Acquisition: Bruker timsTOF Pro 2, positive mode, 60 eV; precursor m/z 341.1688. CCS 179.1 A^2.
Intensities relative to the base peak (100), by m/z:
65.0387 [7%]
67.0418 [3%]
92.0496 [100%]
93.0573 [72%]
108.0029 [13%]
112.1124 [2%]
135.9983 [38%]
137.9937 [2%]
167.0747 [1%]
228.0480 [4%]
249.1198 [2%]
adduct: [M+H]+
neutral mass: 340.1609
formula: C20H24N2OS
rdbe: 10
groups: amide; thioether; benzene ring; pyridine
smiles: CC1CCCN(C(=O)c2ccc(SCc3cccnc3)cc2)CC1
